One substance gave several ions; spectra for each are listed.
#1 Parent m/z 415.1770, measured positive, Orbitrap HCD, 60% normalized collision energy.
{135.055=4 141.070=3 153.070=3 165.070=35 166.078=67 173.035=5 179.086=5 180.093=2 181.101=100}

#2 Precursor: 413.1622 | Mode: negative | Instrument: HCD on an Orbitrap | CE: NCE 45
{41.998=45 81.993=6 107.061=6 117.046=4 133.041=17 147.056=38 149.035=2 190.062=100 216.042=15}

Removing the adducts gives 414.1697 from 415.1770 as [M+H]+; 414.1695 from 413.1622 as [M-H]-.
{"formula": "C24H22N4O3", "fragments": "from the [M-H]- precursor, 216.042 C10H6N3O3-; 190.062 C9H8N3O2-; 147.056 C8H7N2O-; 133.041 C7H5N2O-; 41.998 CNO-", "smiles": "Cc1ccc(-c2cccc(CNC(=O)Nc3cccc(N4C(=O)CNC4=O)c3)c2)cc1"}
